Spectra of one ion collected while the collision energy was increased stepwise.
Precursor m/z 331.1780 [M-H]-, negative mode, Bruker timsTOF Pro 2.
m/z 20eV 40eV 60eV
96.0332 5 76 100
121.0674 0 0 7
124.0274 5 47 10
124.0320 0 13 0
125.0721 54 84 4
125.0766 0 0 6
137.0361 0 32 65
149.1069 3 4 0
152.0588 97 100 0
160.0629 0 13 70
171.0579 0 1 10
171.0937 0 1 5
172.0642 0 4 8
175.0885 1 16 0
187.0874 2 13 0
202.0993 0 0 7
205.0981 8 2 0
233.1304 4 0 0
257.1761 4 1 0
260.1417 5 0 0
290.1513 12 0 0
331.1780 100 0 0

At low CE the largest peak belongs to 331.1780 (C17H23N4O3-); by high CE, 96.0332 (C4H4N2O-) is largest.
{"fragments": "290.1513 C15H20N3O3-, 187.0874 C11H11N2O-, 175.0885 C10H11N2O-, 160.0629 C9H8N2O-, 152.0588 C7H8N2O2-, 137.0361 C6H5N2O2-, 125.0721 C6H9N2O-, 124.0274 C5H4N2O2-", "formula": "C17H24N4O3", "smiles": "CCc1onc(C)c1NC(=O)C1CCOC1c1c(C)nn(C)c1C", "name": "(2S,3S)-N-(5-ethyl-3-methyl-1,2-oxazol-4-yl)-2-(1,3,5-trimethyl-1H-pyrazol-4-yl)oxolane-3-carboxamide"}
